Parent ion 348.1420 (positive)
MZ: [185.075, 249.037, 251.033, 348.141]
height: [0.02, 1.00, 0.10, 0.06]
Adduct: [M+H]+
Formula: C14H25N3O3S2
Fragments: 249.037 C8H13N2O3S2+
Smiles: CC1CCCCN1S(=O)(=O)N1CSCC1C(=O)N1CCCC1
Name: 2-methyl-1-{[4-(pyrrolidine-1-carbonyl)-1,3-thiazolidin-3-yl]sulfonyl}piperidine
Instrument: Bruker timsTOF Pro 2
Collision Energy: 20 eV
Ccs: 173.0
